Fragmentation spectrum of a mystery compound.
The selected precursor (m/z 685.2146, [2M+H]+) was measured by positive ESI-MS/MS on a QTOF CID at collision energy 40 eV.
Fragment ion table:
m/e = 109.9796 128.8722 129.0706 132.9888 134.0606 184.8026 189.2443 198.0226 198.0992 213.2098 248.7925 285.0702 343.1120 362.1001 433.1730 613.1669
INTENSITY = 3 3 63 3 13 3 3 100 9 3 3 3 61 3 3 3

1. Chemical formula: C18H18N2O3S
2. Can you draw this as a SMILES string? Cc1ccc(S(N)(=O)=O)c(C(=O)NC2C3Cc4ccccc4C32)c1
